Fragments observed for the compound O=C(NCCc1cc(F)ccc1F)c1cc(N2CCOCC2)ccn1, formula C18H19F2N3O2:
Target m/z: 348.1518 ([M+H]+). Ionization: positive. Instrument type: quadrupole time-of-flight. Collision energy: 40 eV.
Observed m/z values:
strong (>30%): 163.0873
medium (5-30%): 121.0452 [C8H6F+] 141.0516 [C8H7F2+] 181.0982 190.0982 330.1427 [C18H18F2N3O+] 348.1533 [C18H20F2N3O2+]
weak (<5%): 92.0502 101.0393 119.0606 [C7H7N2+] 135.0923
Ion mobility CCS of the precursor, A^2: 179.1
